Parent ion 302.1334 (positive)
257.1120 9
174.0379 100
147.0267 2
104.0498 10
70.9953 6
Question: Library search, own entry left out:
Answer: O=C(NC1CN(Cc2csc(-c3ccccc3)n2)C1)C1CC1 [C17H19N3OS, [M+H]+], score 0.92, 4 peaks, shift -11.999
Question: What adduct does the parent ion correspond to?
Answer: [M+H]+
Question: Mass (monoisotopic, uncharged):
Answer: 301.1249
Question: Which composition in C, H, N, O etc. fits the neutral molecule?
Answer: C16H19N3OS
Question: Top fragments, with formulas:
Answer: 257.1120 C15H17N2S+, 174.0379 C10H8NS+, 104.0498 C7H6N+
Question: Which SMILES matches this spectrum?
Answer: NC(=O)C1CCCCN1Cc1csc(-c2ccccc2)n1
Question: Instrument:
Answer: Bruker timsTOF Pro 2
Question: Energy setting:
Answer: 40 eV
Question: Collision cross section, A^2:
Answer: 169.1
